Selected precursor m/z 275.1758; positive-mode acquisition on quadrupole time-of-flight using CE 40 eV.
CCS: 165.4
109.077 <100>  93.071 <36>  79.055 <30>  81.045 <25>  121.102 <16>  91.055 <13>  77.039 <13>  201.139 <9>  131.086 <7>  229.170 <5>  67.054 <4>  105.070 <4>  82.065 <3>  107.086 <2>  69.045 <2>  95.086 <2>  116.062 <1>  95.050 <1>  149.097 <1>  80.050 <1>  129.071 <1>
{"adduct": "[M+H]+", "candidate_formulas": "C16H22N2O2 (+1.4 ppm), C13H23FN2O3 (-2.7 ppm), C14H27O3P (-4.6 ppm), C11H22F4N2O (+6.2 ppm), C9H19FN8O (+7.1 ppm); 8 CHNOPSFCl formulas within 10 ppm", "formula": "C16H22N2O2", "fragments": "201.139 C13H17N2+, 121.102 C9H13+, 109.077 C6H9N2+, 93.071 C7H9+, 91.055 C7H7+, 81.045 C4H5N2+, 79.055 C6H7+, 77.039 C6H5+", "smiles": "O=C(O)C1(n2cc(C3CC3)cn2)CCCC2(CCC2)C1"}
